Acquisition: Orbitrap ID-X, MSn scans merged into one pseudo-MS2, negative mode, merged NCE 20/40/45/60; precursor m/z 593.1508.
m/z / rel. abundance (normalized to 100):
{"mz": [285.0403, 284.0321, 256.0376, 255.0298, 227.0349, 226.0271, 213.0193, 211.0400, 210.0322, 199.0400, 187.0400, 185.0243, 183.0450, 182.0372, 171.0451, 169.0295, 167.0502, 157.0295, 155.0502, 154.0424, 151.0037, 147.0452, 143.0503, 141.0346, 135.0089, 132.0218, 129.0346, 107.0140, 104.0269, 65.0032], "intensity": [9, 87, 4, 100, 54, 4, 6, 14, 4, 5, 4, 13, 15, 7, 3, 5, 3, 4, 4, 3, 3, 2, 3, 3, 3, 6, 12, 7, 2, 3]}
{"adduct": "[M-H]-", "formula": "C27H30O15", "fragments": "285.0403 C15H9O6-; 284.0321 C15H8O6-; 255.0298 C14H7O5-; 132.0218 C8H4O2-; 107.0140 C6H3O2-", "diagnostic_ions": "151.0037 = flavonoid A-ring RDA ion (1,3A-)", "smiles": "CC1OC(OC2C(Oc3c(-c4ccc(O)cc4)oc4cc(O)cc(O)c4c3=O)OC(CO)C(O)C2O)C(O)C(O)C1O", "name": "Kaempferol-3-glucorhamnoside", "reported_from": "Ginkgo biloba, Clitoria ternatea and 10 more"}
